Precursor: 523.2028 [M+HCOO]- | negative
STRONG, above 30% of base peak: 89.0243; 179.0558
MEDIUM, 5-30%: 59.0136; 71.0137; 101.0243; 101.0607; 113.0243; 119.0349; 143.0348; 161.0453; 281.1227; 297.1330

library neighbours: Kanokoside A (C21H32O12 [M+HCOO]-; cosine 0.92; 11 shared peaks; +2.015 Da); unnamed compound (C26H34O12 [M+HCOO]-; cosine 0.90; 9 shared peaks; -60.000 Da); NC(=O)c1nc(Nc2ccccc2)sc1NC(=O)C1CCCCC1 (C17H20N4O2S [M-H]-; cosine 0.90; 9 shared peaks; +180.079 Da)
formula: C21H34O12
fragments: 179.0558 C6H11O6-; 119.0349 C4H7O4-; 89.0243 C3H5O3-
rdbe: 5
np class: Terpenoids; Monoterpenoids; Iridoids monoterpenoids
smiles: CC(C)CC(=O)OC1OC=C(COC2OC(CO)C(O)C(O)C2O)C2CC(O)C(O)(CO)C12
name: Kanokoside B
instrument: Orbitrap ID-X
collision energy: NCE 20%
